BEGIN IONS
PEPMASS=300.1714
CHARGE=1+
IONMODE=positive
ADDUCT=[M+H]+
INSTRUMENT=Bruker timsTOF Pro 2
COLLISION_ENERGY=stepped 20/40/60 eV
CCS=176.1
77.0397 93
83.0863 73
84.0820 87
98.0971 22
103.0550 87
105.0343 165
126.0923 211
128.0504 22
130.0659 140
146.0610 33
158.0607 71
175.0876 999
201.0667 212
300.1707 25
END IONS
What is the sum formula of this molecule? C17H21N3O2
Inferred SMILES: CC(C)C1CCN1C(=O)NCc1cc(-c2ccccc2)on1
